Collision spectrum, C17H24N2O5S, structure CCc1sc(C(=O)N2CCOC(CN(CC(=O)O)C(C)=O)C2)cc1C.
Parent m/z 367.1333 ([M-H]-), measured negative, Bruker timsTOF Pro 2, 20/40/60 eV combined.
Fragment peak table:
Masse 72.0460 Int. 188; Masse 125.0433 Int. 442; Masse 169.0329 Int. 69; Masse 212.0750 Int. 40; Masse 325.1240 Int. 724; Masse 367.1335 Int. 999
CCS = 186.0
